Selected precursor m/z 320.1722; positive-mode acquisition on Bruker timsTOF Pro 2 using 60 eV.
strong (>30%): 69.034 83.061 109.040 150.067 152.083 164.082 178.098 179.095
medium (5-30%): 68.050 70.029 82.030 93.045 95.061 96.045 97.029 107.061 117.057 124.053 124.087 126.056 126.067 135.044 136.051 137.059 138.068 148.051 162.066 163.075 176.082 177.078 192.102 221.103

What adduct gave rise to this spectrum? [M+H]+. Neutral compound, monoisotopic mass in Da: 319.1644. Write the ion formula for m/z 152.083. C7H10N3O+. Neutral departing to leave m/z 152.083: C8H12N2O2. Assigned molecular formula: C15H21N5O3. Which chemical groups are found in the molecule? amide, methoxy, aniline nitrogen, piperazine, pyrimidine. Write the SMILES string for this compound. CNC(=O)C1(C(=O)N2CCN(c3nccc(OC)n3)CC2)CC1.
